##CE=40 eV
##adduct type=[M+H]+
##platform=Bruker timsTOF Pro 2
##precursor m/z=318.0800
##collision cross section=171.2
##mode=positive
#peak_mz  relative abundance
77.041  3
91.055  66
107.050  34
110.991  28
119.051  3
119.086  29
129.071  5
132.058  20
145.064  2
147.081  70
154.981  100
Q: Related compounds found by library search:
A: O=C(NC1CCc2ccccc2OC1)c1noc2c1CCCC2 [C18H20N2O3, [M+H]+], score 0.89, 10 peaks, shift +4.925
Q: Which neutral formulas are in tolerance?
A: C16H15NO4S (+1.7 ppm), C14H17F2NOS2 (+2.4 ppm), C17H8FN5O (+4.5 ppm), C7H14F3N7S2 (+7.3 ppm); 57 CHNOPSFCl formulas within 10 ppm
Q: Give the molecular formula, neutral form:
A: C16H15NO4S
Q: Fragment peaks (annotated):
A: 154.981 C6H3O3S+, 147.081 C10H11O+, 132.058 C9H8O+, 129.071 C10H9+, 119.086 C9H11+, 110.991 C5H3OS+, 107.050 C7H7O+, 91.055 C7H7+
Q: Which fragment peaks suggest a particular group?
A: 91.055 = benzyl/tropylium
Q: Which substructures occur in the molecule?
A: carboxylic acid, amide, benzene ring, thiophene
Q: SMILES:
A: O=C(O)c1ccc(C(=O)NCC2CCOc3ccccc32)s1
